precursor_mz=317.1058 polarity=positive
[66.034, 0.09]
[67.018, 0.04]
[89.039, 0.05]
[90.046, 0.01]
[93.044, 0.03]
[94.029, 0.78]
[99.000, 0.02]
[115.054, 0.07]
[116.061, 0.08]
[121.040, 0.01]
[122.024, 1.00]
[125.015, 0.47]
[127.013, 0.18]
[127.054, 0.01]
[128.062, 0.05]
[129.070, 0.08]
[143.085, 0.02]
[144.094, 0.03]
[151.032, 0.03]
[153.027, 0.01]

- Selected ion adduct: [M+H]+
- Formula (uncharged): C17H17ClN2O2
- Major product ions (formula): 129.070 C10H9+; 125.015 C7H6Cl+; 122.024 C6H4NO2+; 94.029 C5H4NO+; 66.034 C4H4N+
- Which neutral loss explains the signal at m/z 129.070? C7H9ClN2O2
- Compound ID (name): 3-{2-[(2-chlorophenyl)methyl]pyrrolidine-1-carbonyl}pyridin-2-ol
- What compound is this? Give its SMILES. O=C(c1cccnc1O)N1CCCC1Cc1ccccc1Cl
- Which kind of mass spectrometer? Bruker timsTOF Pro 2
- Which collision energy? 60 eV
- CCS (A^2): 165.0
